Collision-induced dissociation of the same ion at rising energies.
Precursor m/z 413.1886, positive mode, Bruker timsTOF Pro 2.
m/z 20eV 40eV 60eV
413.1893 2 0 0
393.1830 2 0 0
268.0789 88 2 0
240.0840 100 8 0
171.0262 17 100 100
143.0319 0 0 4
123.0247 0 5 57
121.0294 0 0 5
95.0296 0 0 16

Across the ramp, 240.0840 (C12H12F2NO2+) is the base peak at the low end and 171.0262 (C8H5F2O2+) at the high end.
Adduct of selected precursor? [M+H]+. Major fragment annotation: 268.0789 C13H12F2NO3+; 240.0840 C12H12F2NO2+; 171.0262 C8H5F2O2+; 95.0296 C6H4F+. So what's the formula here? C20H26F2N2O5. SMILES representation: COCC1(O)CCN(C(=O)C2CCCN2C(=O)c2ccccc2OC(F)F)CC1.
